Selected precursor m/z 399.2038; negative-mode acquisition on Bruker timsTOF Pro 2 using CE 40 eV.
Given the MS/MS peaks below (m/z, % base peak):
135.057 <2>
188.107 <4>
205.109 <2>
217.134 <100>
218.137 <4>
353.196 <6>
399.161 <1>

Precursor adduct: [M+HCOO]-. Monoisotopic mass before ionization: 354.2056. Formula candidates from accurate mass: C20H26N4O2 (+0.1 ppm), C15H29F3N4S (-2.6 ppm), C14H32Cl2N6 (-2.7 ppm); 36 CHNOPSFCl formulas within 10 ppm. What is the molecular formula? C20H26N4O2. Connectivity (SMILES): Cc1cc(C)n(CC(=O)N2CCC(NC(=O)c3ccccc3C)CC2)n1.
